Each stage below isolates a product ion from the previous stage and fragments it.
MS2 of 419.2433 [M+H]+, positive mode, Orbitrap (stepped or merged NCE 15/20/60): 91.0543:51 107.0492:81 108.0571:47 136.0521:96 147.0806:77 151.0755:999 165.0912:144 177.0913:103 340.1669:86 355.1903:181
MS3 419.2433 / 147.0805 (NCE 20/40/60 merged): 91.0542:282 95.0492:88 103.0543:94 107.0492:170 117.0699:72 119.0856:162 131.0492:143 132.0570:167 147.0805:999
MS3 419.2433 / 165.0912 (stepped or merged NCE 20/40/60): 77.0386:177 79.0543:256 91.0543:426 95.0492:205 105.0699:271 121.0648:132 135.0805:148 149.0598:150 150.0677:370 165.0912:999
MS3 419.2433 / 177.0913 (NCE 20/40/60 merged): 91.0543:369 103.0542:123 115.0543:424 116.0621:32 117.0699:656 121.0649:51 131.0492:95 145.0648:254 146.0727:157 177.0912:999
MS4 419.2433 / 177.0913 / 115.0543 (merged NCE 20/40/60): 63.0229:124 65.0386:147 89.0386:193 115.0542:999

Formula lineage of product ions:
C24H35O6+, minus C14H24O5 gives C10H11O+
C24H35O6+, minus C14H22O4 gives C10H13O2+
C24H35O6+, minus C13H22O4 gives C11H13O2+, minus C2H6O2 gives C9H7+
FORMULA	C24H34O6
SMILES	COCC(Cc1ccc(OC)c(OC)c1)C(COC)Cc1ccc(OC)c(OC)c1
NAME	Phyllanthin
REPORTED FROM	Phyllanthus niruri, Phyllanthus amarus, Phyllanthus urinaria, among others
